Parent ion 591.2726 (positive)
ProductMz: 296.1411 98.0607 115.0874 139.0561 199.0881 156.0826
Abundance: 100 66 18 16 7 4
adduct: [2M+H]+
formula: C14H18FN3O3
rdbe: 7
smiles: C(=O)(NCc1cc(F)cc(OC)c1)NC1CC(=O)N(C)C1
instrument: Bruker timsTOF Pro 2
collision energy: 20/40/60 eV combined
ccs: 225.5
